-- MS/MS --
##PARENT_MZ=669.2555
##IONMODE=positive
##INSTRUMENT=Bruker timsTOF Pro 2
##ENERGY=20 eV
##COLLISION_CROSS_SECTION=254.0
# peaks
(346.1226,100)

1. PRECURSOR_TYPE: [2M+Na]+
2. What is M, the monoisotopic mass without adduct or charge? 323.1333
3. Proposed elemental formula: C17H19F2NO3
4. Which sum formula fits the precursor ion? C34H38F4N2NaO6+
